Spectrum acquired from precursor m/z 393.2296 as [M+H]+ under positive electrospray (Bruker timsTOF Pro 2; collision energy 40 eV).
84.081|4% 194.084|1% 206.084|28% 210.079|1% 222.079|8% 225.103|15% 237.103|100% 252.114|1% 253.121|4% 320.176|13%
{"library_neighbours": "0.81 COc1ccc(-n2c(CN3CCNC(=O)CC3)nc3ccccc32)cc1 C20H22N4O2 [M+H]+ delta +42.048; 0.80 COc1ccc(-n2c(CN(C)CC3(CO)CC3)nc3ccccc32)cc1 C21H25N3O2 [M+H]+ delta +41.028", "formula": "C23H28N4O2", "precursor_ion": "C23H29N4O2+", "smiles": "CCNC(=O)C1(NCc2nc3ccccc3n2-c2ccc(OC)cc2)CCCC1"}
